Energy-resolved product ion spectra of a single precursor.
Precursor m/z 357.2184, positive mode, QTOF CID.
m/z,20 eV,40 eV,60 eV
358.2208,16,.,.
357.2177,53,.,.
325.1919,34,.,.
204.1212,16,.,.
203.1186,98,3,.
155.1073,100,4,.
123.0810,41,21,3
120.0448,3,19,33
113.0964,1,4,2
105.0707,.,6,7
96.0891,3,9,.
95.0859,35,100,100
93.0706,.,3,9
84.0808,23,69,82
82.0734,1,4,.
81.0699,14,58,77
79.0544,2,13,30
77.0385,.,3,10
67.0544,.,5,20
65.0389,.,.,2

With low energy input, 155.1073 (C9H15O2+) is the prominent product ion; with high energy input, 95.0859 (C7H11+) is.
- which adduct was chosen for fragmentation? [M+H]+
- Base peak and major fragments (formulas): 325.1919 C20H25N2O2+, 203.1186 C12H15N2O+, 155.1073 C9H15O2+, 123.0810 C8H11O+, 120.0448 C7H6NO+, 95.0859 C7H11+, 84.0808 C5H10N+, 81.0699 C6H9+
- What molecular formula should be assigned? C21H28N2O3
- 2D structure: C1CC(CC(=O)N2CCCCC2c2nc3ccccc3o2)CC(OC)C1
- Title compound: 1-[2-(1,3-benzoxazol-2-yl)piperidin-1-yl]-2-(3-methoxycyclohexyl)ethan-1-one
